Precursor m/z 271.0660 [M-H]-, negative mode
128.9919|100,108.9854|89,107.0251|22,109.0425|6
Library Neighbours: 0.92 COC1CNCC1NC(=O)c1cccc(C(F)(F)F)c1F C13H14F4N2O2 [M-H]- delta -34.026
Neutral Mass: 272.0728
Candidate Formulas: C12H14ClFN2O2 (+1.8 ppm), C7H17ClN4O3S (+8.4 ppm), C9H12N4O6 (-8.8 ppm); 32 CHNOPSFCl formulas within 10 ppm
Formula: C12H14ClFN2O2
Rdbe: 6
Smiles: Fc1cc(C(=O)NC2CNCC2OC)ccc1Cl
Instrument: Bruker timsTOF Pro 2
Collision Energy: 40 eV
Ccs: 160.0
